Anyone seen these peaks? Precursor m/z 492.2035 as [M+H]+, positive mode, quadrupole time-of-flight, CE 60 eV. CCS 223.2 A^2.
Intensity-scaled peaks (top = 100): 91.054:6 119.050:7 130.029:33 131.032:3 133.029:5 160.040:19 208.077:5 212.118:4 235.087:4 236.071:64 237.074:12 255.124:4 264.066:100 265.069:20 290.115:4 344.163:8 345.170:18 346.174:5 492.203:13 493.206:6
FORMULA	C29H25N5O3
SMILES	O=C(Nc1cccc(-c2nnc3n2CCCCC3)c1)c1cccc(CN2C(=O)c3ccccc3C2=O)c1
